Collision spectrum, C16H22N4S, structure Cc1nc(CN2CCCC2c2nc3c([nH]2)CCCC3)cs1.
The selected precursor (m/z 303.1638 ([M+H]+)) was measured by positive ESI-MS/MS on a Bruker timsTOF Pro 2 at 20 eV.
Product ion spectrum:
112.0223	4 <C5H6NS+>
123.0923	12 <C7H11N2+>
163.1238	3 <C10H15N2+>
175.1238	6 <C11H15N2+>
181.0802	100 <C9H13N2S+>
303.1644	54 <C16H23N4S+>
Ion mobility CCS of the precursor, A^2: 171.2
